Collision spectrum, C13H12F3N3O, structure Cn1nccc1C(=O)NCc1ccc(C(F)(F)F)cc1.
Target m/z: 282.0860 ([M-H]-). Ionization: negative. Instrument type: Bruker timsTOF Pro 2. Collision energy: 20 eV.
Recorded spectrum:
ProductMz|relative abundance [%]|label
81.046|4|C4H5N2-
145.031|2|
172.038|21|C8H5F3N-
200.032|100|
282.085|92|C13H11F3N3O-
